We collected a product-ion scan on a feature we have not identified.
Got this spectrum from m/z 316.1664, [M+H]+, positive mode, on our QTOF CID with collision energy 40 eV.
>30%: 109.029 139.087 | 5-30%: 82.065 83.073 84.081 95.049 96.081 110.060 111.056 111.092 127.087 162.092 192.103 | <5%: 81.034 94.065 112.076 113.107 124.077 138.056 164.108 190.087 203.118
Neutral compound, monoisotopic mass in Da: 315.1583
State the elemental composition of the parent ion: C17H22N3O3+
Annotated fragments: 192.103 C11H14NO2+; 139.087 C7H11N2O+; 111.092 C6H11N2+; 111.056 C5H7N2O+; 109.029 C6H5O2+; 95.049 C6H7O+; 84.081 C5H10N+; 82.065 C5H8N+
Peak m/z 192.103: C11H14NO2+
Anyone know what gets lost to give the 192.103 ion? C6H8N2O
Which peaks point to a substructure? 84.081 = tetrahydropyridinium (piperidine type)
What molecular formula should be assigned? C17H21N3O3
What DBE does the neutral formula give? 9
Substructures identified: amide; secondary amine; pyridine; piperidine; furan
Give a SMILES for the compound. C1CCN(C(=O)c2ccc(Cn3ccccc3=O)o2)CC1NC
